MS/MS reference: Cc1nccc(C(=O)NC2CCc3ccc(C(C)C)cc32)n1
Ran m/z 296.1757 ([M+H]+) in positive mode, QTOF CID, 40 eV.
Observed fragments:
intense at m/z 138.067 [C6H8N3O+], 110.072 [C5H8N3+], 95.061 [C5H7N2+].
moderate at m/z 174.128 [C12H16N+], 117.070 [C9H9+], 111.056.
faint at m/z 93.045 [C5H5N2+], 69.045.
